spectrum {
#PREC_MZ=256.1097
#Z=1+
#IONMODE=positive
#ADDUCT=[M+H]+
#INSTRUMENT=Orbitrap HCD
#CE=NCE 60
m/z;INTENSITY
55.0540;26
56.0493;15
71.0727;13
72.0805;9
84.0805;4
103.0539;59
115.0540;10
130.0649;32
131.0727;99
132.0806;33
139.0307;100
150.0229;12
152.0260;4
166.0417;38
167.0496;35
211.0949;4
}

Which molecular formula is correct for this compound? C13H18ClNO2
Notes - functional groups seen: alcohol, secondary amine, benzene ring, morpholine, aryl chloride
Canonical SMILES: CC1NC(C)(C)COC1(O)c1cccc(Cl)c1
Assigned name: Radafaxine
